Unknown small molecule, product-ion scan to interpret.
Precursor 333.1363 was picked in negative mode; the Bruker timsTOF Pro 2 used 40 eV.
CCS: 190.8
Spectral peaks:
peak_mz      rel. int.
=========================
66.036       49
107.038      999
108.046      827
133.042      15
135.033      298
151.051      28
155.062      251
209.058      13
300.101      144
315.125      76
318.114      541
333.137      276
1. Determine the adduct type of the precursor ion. [M-H]-
2. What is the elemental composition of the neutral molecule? C19H18N4O2
3. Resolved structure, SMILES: Cc1ccc(C(=O)NC(C)c2ccc(-c3cncnc3)cc2)c(=O)[nH]1
